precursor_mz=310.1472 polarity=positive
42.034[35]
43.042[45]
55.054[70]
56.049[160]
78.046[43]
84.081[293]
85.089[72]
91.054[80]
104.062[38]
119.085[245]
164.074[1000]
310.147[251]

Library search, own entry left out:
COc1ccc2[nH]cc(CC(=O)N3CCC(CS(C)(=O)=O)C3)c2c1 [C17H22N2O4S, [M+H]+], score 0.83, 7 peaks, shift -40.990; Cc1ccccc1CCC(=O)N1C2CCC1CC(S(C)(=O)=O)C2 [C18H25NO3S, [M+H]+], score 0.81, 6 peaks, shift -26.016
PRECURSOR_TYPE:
[M+H]+
Possible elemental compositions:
C16H23NO3S (+0.2 ppm), C14H25F2NS2 (+0.9 ppm), C11H24ClN5OS (+3.0 ppm), C13H21F2NO5 (+3.7 ppm); 13 CHNOPSFCl formulas within 5 ppm
What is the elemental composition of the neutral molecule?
C16H23NO3S
Which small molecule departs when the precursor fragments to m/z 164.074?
C10H10O
Which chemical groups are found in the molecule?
amide; sulfone; benzene ring; pyrrolidine
2D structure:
CCc1cccc(CC(=O)N2CCC(CS(C)(=O)=O)C2)c1
Instrument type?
Orbitrap ID-X, MSn scans merged into one pseudo-MS2
CE:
merged NCE 20/30/40/60
